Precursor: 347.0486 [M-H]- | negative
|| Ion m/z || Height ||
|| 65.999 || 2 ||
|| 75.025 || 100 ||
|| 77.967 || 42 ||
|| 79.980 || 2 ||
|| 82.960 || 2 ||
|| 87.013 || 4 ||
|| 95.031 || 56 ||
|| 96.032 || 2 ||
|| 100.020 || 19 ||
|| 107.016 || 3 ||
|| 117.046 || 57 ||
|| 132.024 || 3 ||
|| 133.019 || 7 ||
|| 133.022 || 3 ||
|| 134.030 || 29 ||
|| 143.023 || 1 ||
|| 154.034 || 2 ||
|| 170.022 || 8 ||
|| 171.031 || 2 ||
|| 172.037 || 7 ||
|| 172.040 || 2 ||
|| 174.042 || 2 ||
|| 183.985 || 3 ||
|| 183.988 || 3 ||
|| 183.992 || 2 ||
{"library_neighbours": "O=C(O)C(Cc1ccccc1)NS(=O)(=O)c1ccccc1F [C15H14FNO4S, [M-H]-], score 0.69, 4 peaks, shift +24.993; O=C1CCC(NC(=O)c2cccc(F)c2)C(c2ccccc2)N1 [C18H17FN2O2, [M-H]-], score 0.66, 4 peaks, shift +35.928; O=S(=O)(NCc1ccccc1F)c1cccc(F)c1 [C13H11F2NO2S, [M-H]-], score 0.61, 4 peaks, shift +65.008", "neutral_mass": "348.0556", "candidate_formulas": "C14H12F4N2O2S (+0.9 ppm), C7H9F5N8OS (+5.3 ppm), C10H15ClF2N2O7 (+6.6 ppm), C10H17N6O2PS2 (-9.6 ppm); 133 CHNOPSFCl formulas within 10 ppm", "formula": "C14H12F4N2O2S", "smiles": "NS(=O)(=O)c1ccc(NCc2ccccc2F)cc1C(F)(F)F", "name": "4-{[(2-fluorophenyl)methyl]amino}-2-(trifluoromethyl)benzene-1-sulfonamide", "instrument": "Bruker timsTOF Pro 2", "collision_energy": "60 eV", "ccs": "171.4"}
